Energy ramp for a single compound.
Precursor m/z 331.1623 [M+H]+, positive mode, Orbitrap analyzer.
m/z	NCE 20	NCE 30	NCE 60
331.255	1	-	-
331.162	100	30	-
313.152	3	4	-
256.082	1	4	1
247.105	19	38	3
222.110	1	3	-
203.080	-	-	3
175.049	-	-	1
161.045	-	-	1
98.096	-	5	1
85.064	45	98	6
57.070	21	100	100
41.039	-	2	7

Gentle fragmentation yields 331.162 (C16H22F3N2O2+) as the main ion, while stronger fragmentation makes 57.070 (C4H9+) the main ion.
fragments	247.105 C11H14F3N2O+, 85.064 C5H9O+, 57.070 C4H9+
formula	C16H21F3N2O2
smiles	CC(C)CC(=O)Nc1cc(C(F)(F)F)ccc1N1CCOCC1
